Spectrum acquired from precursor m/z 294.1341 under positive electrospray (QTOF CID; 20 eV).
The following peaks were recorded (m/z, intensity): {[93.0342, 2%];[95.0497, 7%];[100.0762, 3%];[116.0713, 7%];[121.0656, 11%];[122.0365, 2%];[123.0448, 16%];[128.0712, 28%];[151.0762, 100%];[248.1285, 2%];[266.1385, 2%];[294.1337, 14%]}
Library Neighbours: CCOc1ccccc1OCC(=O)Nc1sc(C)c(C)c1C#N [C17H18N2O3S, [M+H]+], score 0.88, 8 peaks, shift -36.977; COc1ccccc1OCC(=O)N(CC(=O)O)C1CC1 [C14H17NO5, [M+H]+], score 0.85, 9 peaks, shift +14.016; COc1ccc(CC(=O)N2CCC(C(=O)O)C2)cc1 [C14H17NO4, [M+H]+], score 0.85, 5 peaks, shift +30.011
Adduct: [M+H]+
Formula: C15H19NO5
Smiles: O(CC(=O)N(CC(=O)O)C1CC1)c1ccccc1OCC
